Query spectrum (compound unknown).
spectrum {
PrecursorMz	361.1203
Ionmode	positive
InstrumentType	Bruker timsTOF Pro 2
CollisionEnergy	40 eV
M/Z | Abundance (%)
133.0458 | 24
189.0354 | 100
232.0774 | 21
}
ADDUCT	[M+H]+
FORMULA	C18H17FN2O5
NAME	methyl 2-{1-[5-(4-fluorophenyl)furan-2-carbonyl]-3-oxopiperazin-2-yl}acetate
SMILES	COC(=O)CC1C(=O)NCCN1C(=O)c1ccc(-c2ccc(F)cc2)o1
